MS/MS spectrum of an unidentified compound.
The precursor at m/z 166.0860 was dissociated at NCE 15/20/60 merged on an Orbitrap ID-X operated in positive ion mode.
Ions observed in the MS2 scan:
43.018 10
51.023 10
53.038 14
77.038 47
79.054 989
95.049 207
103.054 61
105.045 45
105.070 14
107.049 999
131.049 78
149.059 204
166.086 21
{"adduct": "[M+H]+", "formula": "C9H11NO2", "smiles": "NC(CC(=O)O)c1ccccc1"}
